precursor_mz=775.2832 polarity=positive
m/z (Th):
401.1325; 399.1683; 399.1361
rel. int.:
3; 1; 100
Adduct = [2M+Na]+
Formula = C19H22ClFN4O
Instrument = Bruker timsTOF Pro 2
Collision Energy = 40 eV
Ccs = 280.2
